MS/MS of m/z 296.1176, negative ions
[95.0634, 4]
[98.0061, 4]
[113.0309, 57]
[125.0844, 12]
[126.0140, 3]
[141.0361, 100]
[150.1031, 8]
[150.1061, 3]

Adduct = [M-H]-
Neutral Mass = 297.1259
Formula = C12H19N5O2S
Fragments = 150.1031 C8H12N3-
Groups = amide, imide, urea, thioether
Smiles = n1(C2CC2)c(SC(C)C(=O)NC(N)=O)nnc1C(C)C
Instrument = Bruker timsTOF Pro 2
Collision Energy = 60 eV
Ccs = 166.6
